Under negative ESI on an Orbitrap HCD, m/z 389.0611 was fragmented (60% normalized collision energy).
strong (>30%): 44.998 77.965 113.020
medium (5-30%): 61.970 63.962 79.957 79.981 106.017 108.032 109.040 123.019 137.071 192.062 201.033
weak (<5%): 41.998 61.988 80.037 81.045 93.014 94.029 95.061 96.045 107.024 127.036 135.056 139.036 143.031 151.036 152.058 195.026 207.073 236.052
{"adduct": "[M+HCOO]-", "neutral_mass": "344.0642", "candidate_formulas": "C15H15F2O5P (+1.1 ppm), C17H10F6O (-2.0 ppm), C12H16F3O6P (-2.2 ppm), C10H13FN8OS2 (-2.6 ppm), C14H14F2N2O4S (-3.9 ppm); 60 CHNOPSFCl formulas within 5 ppm", "formula": "C14H14F2N2O4S", "fragments": "192.062 C11H8F2N-, 137.071 C7H9N2O-, 79.981 H2NO2S-, 79.957 O3S-, 77.965 NO2S-, 63.962 O2S-, 61.970 NOS-, 44.998 CHO2-", "smiles": "CCN1C=C(C(=O)OCc2cc(F)cc(F)c2)C(C)=NS1(=O)=O", "name": "3,5-DIFLUOROBENZYL 2-ETHYL-5-METHYL-2H-1,2,6-THIADIAZINE-4-CARBOXYLATE 1,1-DIOXIDE"}
